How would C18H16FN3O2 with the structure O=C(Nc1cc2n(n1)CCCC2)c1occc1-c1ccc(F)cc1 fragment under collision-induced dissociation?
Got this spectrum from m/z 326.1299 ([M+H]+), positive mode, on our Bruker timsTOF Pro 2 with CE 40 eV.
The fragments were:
"mz","Relative intensity %"
"308.1204","30"
"281.1123","6"
"280.1247","8"
"266.0748","5"
"254.0733","12"
"253.0689","9"
"252.0946","4"
"238.0723","6"
"189.0361","25"
"164.0825","100"
"163.0564","10"
"145.0457","7"
"136.0875","6"
"135.0613","10"
"133.0457","8"
"122.0356","66"
